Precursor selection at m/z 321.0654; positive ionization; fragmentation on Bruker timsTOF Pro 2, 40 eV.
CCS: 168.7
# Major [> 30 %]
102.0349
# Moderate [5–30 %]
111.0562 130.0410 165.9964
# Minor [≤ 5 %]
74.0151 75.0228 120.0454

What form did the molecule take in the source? [M+H]+. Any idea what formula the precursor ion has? C13H13N4O4S+. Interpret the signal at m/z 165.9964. C7H4NO2S+. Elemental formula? C13H12N4O4S. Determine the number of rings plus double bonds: 10. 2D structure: Cc1cc(N(CC(N)=O)S(=O)(=O)c2cccc(C#N)c2)no1.
